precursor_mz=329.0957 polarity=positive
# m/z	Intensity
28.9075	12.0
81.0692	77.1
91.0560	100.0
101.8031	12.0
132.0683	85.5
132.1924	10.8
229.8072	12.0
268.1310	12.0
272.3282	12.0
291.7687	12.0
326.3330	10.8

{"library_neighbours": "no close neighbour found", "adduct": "[M+H]+", "formula": "C17H16N2O3S", "smiles": "CS(=O)(=O)Cc1ccc(C(=O)Nc2ccc3[nH]ccc3c2)cc1", "name": "N-(1H-indol-5-yl)-4-(methanesulfonylmethyl)benzamide", "instrument": "Bruker timsTOF Pro 2", "collision_energy": "60 eV", "ccs": "245.1"}
